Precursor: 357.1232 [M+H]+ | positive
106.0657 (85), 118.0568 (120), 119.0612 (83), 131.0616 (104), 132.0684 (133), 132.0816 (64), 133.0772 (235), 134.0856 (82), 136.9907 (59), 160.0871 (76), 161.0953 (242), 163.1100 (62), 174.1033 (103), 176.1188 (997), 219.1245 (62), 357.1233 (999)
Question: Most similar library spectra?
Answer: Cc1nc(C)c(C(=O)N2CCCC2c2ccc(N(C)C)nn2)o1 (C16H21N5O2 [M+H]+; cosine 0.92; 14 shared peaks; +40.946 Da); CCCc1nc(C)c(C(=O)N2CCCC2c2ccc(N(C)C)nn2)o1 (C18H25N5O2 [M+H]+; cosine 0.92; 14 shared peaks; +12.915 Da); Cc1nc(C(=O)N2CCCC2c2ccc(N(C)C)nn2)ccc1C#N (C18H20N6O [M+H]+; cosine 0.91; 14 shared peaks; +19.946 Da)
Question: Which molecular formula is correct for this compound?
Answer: C17H17ClN6O
Question: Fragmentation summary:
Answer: 219.1245 C11H15N4O+, 176.1188 C10H14N3+, 174.1033 C10H12N3+, 160.0871 C9H10N3+, 136.9907 C6H2ClN2+, 132.0684 C8H8N2+, 119.0612 C7H7N2+
Question: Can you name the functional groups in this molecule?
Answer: amide; nitrile; pyridine; pyrrolidine; aryl chloride
Question: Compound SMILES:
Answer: CN(C)c1ccc(C2CCCN2C(=O)c2ncc(C#N)cc2Cl)nn1
Question: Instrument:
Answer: Bruker timsTOF Pro 2
Question: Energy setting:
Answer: stepped 20/40/60 eV
Question: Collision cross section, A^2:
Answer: 186.1
